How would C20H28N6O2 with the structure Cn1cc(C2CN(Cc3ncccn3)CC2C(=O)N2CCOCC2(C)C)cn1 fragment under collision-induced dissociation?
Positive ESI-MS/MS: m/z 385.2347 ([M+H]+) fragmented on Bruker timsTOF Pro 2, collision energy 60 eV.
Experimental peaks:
mz,intensity,formula
80.0494,68,C5H6N+
81.0446,100,C4H5N2+
94.0527,23,C5H6N2+
95.0607,60,C5H7N2+
106.0654,21,C7H8N+
121.0767,21,C7H9N2+
122.0713,28,C6H8N3+
123.0795,53,C8H11O+
133.0763,50,C8H9N2+
148.0872,24,C8H10N3+
149.0950,20,
160.0873,29,C9H10N3+
